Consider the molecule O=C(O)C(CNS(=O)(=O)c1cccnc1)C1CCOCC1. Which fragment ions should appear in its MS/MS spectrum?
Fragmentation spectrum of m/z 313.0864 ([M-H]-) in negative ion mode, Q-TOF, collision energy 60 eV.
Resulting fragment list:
* [77.965,19]
* [78.973,19]
* [79.981,15]
* [93.047,100]
* [94.030,7]
* [157.008,64]
